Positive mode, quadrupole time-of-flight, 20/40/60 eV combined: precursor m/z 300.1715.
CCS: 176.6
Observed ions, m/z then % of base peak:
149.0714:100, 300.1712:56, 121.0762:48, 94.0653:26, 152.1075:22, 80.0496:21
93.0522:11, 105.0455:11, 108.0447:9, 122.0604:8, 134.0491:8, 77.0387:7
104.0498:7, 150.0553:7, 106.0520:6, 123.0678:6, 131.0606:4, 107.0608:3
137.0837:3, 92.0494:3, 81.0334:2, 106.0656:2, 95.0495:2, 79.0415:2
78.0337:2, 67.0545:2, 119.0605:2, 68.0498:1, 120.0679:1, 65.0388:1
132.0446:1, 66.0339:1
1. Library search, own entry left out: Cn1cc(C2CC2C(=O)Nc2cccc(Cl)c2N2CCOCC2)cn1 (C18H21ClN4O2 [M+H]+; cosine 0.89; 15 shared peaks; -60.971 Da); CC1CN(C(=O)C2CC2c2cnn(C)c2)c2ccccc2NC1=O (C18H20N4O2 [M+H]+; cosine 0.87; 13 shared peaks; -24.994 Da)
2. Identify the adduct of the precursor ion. [M+H]+
3. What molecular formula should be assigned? C17H21N3O2
4. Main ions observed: 152.1075 C9H14NO+; 149.0714 C8H9N2O+; 121.0762 C7H9N2+; 94.0653 C6H8N+; 80.0496 C5H6N+
5. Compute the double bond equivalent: 9
6. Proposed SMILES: CCOc1ccccc1N(C)C(=O)C1CC1c1cnn(C)c1
7. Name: (1R,2R)-N-(2-ethoxyphenyl)-N-methyl-2-(1-methyl-1H-pyrazol-4-yl)cyclopropane-1-carboxamide
